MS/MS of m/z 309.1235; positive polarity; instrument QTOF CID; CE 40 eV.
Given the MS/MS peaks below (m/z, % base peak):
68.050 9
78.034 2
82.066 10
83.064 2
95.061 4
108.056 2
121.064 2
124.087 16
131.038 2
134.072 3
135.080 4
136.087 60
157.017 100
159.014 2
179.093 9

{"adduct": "[M+H]+", "precursor_ion": "C13H18ClN6O+", "formula": "C13H17ClN6O", "smiles": "n1c(C(=O)NCc2nnc(C3CC3)n2C)c(Cl)c(C)n1C"}
